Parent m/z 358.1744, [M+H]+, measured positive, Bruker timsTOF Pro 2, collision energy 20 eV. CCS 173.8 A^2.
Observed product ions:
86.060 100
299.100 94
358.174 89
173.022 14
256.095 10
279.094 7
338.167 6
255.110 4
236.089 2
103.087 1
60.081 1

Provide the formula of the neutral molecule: C17H22F3N3O2
In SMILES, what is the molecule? CCN(C)C(=O)NC1CCN(C(=O)c2ccccc2C(F)(F)F)CC1
What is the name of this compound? 3-ethyl-3-methyl-1-{1-[2-(trifluoromethyl)benzoyl]piperidin-4-yl}urea
